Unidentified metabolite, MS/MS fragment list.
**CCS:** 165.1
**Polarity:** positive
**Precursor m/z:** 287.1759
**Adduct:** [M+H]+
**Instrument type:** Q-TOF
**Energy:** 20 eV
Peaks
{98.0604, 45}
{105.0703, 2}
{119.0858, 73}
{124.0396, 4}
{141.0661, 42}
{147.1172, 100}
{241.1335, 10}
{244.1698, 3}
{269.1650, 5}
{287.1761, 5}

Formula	C17H22N2O2
Smiles	Cc1cc(C)cc(CC(C)N2C(=O)NC3(CCC3)C2=O)c1
